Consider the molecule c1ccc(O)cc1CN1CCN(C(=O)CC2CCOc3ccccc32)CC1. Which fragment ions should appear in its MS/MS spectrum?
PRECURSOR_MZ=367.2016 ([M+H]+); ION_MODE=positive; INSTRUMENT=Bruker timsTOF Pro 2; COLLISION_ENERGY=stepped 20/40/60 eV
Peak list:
LOW ABUNDANCE: 79.055 [C6H7+] 85.077 [C4H9N2+] 131.050 [C9H7O+] 324.160 [C20H22NO3+]. LESS ABUNDANT: 77.039 [C6H5+] 87.092 [C4H11N2+] 105.070 [C8H9+] 133.066 [C9H9O+] 239.108. ABUNDANT: 107.050 [C7H7O+] 193.134 [C11H17N2O+] 367.202 [C22H27N2O3+].
Ion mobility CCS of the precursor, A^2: 186.8
